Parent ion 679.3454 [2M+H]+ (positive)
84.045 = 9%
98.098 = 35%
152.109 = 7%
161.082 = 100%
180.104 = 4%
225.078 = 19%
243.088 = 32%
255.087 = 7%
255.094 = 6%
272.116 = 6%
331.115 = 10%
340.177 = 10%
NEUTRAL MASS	339.1695
FORMULA	C18H21N5O2
PRECURSOR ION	C36H43N10O4+
GROUPS	amide, lactam, benzene ring
NAME	1-cyclopentyl-5-oxo-N-[2-(4H-1,2,4-triazol-3-yl)phenyl]pyrrolidine-3-carboxamide
SMILES	O=C(Nc1ccccc1-c1nnc[nH]1)C1CC(=O)N(C2CCCC2)C1
INSTRUMENT	Bruker timsTOF Pro 2
COLLISION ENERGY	60 eV
CCS	252.6
